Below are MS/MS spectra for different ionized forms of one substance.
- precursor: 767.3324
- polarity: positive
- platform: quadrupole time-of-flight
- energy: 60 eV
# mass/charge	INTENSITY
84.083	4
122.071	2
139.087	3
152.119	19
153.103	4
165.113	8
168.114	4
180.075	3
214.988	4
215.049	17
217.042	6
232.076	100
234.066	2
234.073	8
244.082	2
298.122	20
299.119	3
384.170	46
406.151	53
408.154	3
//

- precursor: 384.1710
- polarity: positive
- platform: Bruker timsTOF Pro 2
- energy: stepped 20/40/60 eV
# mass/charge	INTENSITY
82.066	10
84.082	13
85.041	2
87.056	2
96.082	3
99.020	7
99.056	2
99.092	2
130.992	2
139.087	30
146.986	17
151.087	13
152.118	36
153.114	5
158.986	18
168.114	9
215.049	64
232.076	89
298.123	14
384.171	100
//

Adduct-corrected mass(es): 383.1626 from 767.3324 as [2M+H]+; 383.1637 from 384.1710 as [M+H]+.
formula	C16H25N5O4S
fragments	from the [2M+H]+ precursor, 384.170 C16H26N5O4S+, 298.122 C13H20N3O3S+, 168.114 C8H14N3O+, 152.119 C8H14N3+, 84.083 C5H10N+
smiles	CC1(C)COc2c(S(=O)(=O)N3CCCC(N4CCNC4=O)C3)cnn2C1
